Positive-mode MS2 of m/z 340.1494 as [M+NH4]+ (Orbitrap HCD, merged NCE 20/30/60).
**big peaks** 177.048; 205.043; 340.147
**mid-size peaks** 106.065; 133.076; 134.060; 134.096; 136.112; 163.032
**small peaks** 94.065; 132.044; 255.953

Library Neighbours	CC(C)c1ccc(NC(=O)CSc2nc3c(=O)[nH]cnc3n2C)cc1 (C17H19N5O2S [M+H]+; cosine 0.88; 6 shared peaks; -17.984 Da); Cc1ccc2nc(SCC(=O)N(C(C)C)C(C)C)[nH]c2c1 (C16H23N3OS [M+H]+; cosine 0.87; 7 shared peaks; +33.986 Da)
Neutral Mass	322.1154
Formula	C14H13F3N6
Smiles	CN(CCc1ccncc1)c1ccc2nnc(C(F)(F)F)n2n1
Name	N-methyl-N-[2-(pyridin-4-yl)ethyl]-3-(trifluoromethyl)-[1,2,4]triazolo[4,3-b]pyridazin-6-amine
